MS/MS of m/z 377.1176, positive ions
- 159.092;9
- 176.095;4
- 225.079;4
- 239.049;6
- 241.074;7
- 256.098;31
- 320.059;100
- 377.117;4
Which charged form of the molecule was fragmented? [M+H]+. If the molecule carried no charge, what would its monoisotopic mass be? 376.1093. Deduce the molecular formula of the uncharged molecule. C18H20N2O5S. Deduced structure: C=CCNC(=O)c1ccccc1NS(=O)(=O)c1cc(OC)ccc1OC. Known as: 2-(2,5-dimethoxybenzenesulfonamido)-N-(prop-2-en-1-yl)benzamide. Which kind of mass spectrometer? Bruker timsTOF Pro 2. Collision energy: 20 eV. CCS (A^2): 183.1.
